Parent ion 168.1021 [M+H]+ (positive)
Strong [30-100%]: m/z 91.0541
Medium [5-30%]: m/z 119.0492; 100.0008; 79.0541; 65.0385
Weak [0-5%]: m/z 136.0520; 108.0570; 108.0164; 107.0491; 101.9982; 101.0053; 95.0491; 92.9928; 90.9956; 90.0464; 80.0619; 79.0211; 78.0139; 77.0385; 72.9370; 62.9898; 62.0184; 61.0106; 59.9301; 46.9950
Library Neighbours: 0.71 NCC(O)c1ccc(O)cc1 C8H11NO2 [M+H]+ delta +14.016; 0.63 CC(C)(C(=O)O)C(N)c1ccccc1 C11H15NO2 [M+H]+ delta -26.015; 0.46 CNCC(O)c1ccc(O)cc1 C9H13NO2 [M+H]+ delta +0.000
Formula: C9H13NO2
Fragments: 119.0492 C8H7O+, 91.0541 C7H7+, 65.0385 C5H5+
Class: Methoxyphenols
Groups: phenol; methoxy; primary amine; benzene ring
Name: 4-(2-Aminoethyl)-2-methoxyphenol
Smiles: COc1cc(CCN)ccc1O
Main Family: Cactaceae
Instrument: Orbitrap ID-X
Collision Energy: 60% (normalized)
